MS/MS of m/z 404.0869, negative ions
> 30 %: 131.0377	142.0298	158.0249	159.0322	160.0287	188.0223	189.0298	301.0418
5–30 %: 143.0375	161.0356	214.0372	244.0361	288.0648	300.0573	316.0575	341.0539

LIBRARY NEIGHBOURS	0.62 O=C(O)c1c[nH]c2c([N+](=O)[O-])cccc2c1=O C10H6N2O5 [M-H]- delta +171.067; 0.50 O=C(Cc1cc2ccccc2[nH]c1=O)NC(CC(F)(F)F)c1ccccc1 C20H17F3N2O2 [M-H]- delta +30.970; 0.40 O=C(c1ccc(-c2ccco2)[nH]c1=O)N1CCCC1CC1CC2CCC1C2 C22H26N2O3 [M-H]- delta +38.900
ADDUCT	[M-H]-
NEUTRAL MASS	405.0936
CANDIDATE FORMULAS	C19H14F3N3O4 (+1.3 ppm), C16H24ClF4NS2 (-8.2 ppm), C15H24ClF3NO2PS (+8.8 ppm), C13H21ClN7O2PS (+9.4 ppm), C28H11N3O (+9.8 ppm); 190 CHNOPSFCl formulas within 10 ppm
FORMULA	C19H14F3N3O4
FRAGMENTS	341.0539 C18H8F3N2O2-; 189.0298 C9H5N2O3-; 188.0223 C9H4N2O3-; 161.0356 C8H5N2O2-; 159.0322 C9H5NO2-; 158.0249 C9H4NO2-; 143.0375 C9H5NO-; 142.0298 C9H4NO-
RDBE	13
SMILES	CN(Cc1cccc(C(F)(F)F)c1)C(=O)c1cc(=O)[nH]c2ccc([N+](=O)[O-])cc12
INSTRUMENT	Bruker timsTOF Pro 2
COLLISION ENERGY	60 eV
CCS	191.1
